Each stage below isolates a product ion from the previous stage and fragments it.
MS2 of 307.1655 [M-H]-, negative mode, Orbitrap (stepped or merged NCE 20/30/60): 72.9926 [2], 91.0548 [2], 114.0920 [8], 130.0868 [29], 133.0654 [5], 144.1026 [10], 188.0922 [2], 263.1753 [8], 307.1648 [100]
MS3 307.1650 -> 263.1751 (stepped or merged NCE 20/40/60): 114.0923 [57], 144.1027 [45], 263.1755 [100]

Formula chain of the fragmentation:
C16H23N2O4- -(CO2)-> C15H23N2O2-
formula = C16H24N2O4
name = Bestatin
smiles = CC(C)CC(NC(=O)C(O)C(N)Cc1ccccc1)C(=O)O
